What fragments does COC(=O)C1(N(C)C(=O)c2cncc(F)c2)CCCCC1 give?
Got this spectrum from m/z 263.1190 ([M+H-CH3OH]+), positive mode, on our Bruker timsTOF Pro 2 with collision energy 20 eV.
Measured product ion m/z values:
263.118: 100 "C14H16FN2O2+" / 235.125: 58 "C13H16FN2O+" / 158.060: 23 / 132.081: 4 / 132.045: 5 / 124.020: 9 "C6H3FNO+"
Collision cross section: 157.6
